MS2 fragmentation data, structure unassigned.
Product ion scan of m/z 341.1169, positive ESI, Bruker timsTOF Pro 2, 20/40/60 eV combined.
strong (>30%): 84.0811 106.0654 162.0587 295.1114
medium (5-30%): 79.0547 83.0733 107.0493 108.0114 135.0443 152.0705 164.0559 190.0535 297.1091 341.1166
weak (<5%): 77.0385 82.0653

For [M+H]+ the neutral molecule weighs 341.1169 - 1.0073 = 340.1096.
Of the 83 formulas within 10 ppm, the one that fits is C15H20N2O5S (+1.0 ppm, RDBE 7).
Fragment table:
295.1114 C14H19N2O3S+, loss of formic acid (or H2O + CO) (CH2O2)
190.0535 C7H12NO3S+, loss of C8H9NO2
162.0587 C6H12NO2S+, loss of C9H9NO3
106.0654 C7H8N+, loss of C8H13NO5S
84.0811 C5H10N+, loss of C10H11NO5S; tetrahydropyridinium (piperidine type)
For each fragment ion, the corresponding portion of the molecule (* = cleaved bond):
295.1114 *C(NC(=O)C1CCCN(S(C)(=O)=O)C1)c1ccccc1
190.0535 *C(=O)C1CCCN(S(C)(=O)=O)C1
162.0587 *C1CCCN(S(C)(=O)=O)C1
106.0654 *NC(*)c1ccccc1
The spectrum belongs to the C15H20N2O5S compound N(C(=O)C1CCCN(S(C)(=O)=O)C1)C(C(=O)O)c1ccccc1.
Chiral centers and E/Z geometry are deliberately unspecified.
